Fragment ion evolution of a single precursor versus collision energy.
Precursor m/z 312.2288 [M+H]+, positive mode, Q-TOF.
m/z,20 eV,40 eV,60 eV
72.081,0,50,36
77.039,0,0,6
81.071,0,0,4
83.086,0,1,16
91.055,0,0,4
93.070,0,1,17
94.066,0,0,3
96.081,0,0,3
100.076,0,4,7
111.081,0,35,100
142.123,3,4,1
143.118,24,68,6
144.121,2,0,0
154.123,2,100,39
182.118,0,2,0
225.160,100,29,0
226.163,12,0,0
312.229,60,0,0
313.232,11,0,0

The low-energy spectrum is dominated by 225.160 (C12H21N2O2+), the high-energy spectrum by 111.081 (C7H11O+).
Which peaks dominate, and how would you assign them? 225.160 C12H21N2O2+; 154.123 C9H16NO+; 143.118 C7H15N2O+; 111.081 C7H11O+; 93.070 C7H9+; 83.086 C6H11+; 72.081 C4H10N+
Which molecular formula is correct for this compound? C16H29N3O3
Structure, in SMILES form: C1OCCCC12CCN(C(=O)CN(C)CC(=O)NC(C)C)C2
Which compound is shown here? 2-[methyl(2-{7-oxa-2-azaspiro[4.5]decan-2-yl}-2-oxoethyl)amino]-N-(propan-2-yl)acetamide
